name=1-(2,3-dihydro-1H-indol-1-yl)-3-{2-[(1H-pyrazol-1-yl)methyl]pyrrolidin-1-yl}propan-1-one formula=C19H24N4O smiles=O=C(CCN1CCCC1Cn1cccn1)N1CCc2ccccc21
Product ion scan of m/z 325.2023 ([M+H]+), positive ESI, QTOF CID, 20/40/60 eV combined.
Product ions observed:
96.081:999 164.119:711 325.203:463 257.164:109 104.050:82 174.092:78 146.060:65 128.050:56 84.081:52 144.081:46 77.039:27 162.127:25 118.066:24 94.065:24 152.118:24 226.136:23
CCS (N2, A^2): 177.1
